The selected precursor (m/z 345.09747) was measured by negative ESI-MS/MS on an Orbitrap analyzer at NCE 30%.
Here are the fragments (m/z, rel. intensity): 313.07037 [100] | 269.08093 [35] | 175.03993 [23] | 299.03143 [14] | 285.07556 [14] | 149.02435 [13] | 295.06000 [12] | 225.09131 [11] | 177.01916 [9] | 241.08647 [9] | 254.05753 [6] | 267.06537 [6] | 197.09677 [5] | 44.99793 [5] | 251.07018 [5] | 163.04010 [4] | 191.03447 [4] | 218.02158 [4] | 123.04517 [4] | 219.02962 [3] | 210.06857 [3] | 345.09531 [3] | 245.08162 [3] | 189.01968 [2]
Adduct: [M-H]-
Formula: C18H18O7
Precursor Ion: C18H17O7-
Neutral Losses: CH4O (methanol) to 313.07037
Class: Organic oxygen compounds > Organooxygen compounds > Ethers
Smiles: c1c(C)cc(O)c(COC)c1Oc1c(C)c2c(c(O)c1O)C(=O)OC2
